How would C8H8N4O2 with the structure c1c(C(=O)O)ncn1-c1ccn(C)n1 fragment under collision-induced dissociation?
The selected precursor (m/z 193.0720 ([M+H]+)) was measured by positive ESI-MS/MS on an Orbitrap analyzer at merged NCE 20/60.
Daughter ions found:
HIGH:
108.0553, 193.0718 [C8H9N4O2+]
MID:
81.0444 [C4H5N2+], 120.0554, 175.0614 [C8H7N4O+]
LOW:
42.0337, 52.0180 [C3H2N+], 54.0336, 67.0287 [C3H3N2+], 79.0287 [C4H3N2+], 93.0444, 106.0397
